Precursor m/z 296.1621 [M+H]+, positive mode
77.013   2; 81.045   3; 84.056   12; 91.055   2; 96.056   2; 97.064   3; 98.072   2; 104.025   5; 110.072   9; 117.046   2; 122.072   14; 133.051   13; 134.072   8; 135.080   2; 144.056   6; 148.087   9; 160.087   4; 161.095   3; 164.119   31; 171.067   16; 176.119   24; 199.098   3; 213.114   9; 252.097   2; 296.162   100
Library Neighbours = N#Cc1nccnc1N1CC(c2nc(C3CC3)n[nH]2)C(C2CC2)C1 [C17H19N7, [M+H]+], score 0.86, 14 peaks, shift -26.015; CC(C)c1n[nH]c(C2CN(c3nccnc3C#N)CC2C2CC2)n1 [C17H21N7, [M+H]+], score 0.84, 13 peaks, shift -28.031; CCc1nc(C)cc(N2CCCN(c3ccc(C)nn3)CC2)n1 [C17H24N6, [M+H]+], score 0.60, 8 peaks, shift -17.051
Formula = C15H17N7
Precursor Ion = C15H18N7+
Smiles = Cc1n[nH]c(C2CN(c3ccnc(C#N)n3)CC2C2CC2)n1
Name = rac-4-[(3R,4R)-3-cyclopropyl-4-(3-methyl-1H-1,2,4-triazol-5-yl)pyrrolidin-1-yl]pyrimidine-2-carbonitrile
Instrument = Bruker timsTOF Pro 2
Collision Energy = 20/40/60 eV combined
Ccs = 167.8
